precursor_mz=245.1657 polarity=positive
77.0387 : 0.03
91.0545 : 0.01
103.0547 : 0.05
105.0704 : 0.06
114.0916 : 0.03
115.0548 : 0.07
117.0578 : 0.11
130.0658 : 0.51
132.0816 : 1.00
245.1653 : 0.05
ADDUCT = [M+H]+
CANDIDATE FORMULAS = C13H25O2P (-3.2 ppm), C15H20N2O (+3.5 ppm), C10H20F4N2 (+8.9 ppm), C8H17FN8 (+9.8 ppm); 6 CHNOPSFCl formulas within 10 ppm
FORMULA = C15H20N2O
FRAGMENTS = 132.0816 C9H10N+; 130.0658 C9H8N+; 117.0578 C8H7N+
SMILES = O=C(NCCC1CC1)C1Cc2ccccc2CN1
INSTRUMENT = Bruker timsTOF Pro 2
COLLISION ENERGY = stepped 20/40/60 eV
CCS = 162.7
